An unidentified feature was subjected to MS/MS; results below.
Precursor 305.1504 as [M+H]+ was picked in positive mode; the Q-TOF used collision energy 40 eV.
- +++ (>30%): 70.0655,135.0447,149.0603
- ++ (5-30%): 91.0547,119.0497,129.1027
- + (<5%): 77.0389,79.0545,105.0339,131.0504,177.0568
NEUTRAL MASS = 304.1423
FRAGMENTS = 149.0603 C9H9O2+, 135.0447 C8H7O2+, 129.1027 C6H13N2O+, 119.0497 C8H7O+, 70.0655 C4H8N+
DIAGNOSTIC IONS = 91.0547 = benzyl/tropylium; 70.0655 = pyrrolinium (proline/pyrrolidine immonium)
FORMULA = C16H20N2O4
GROUPS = amide; benzene ring; pyrrolidine
SMILES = CNC(=O)C1CCCN1C(=O)CCc1cccc2c1OCO2
